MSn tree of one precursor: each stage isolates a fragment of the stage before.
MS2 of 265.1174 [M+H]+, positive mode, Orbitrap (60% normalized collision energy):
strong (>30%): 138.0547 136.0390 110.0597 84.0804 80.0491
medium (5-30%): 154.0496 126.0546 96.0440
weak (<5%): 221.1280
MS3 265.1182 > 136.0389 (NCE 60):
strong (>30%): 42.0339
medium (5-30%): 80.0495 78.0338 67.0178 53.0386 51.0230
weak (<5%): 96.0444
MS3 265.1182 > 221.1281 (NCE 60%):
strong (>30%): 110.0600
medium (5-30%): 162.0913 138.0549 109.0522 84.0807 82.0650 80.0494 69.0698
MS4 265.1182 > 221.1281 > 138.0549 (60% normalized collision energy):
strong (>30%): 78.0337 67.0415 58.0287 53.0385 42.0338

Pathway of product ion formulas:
C13H17N2O4+ -(C6H11NO2)-> C7H6NO2+
C13H17N2O4+ -(CO2)-> C12H17N2O2+ -(C5H9N)-> C7H8NO2+
Elemental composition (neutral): C13H16N2O4
Q: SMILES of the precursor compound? Cn1ccc(C(=O)N2CCCCC2C(=O)O)cc1=O
